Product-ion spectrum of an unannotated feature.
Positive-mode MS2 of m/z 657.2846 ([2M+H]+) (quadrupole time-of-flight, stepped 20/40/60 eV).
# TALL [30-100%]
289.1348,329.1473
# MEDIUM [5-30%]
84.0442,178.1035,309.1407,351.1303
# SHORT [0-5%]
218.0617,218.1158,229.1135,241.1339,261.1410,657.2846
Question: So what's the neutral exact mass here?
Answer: 328.1399
Question: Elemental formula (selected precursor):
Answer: C32H39F6N4O4+
Question: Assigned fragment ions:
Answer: 329.1473 C16H20F3N2O2+; 309.1407 C16H19F2N2O2+; 289.1348 C16H18FN2O2+
Question: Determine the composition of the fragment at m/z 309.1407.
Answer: C16H19F2N2O2+
Question: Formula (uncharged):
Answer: C16H19F3N2O2
Question: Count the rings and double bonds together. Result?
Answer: 7
Question: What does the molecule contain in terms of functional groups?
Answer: amide; lactam; benzene ring; trifluoromethyl
Question: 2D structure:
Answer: CC(C)(CNC(=O)C1CCC(=O)N1)c1cccc(C(F)(F)F)c1
Question: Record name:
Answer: N-{2-methyl-2-[3-(trifluoromethyl)phenyl]propyl}-5-oxopyrrolidine-2-carboxamide
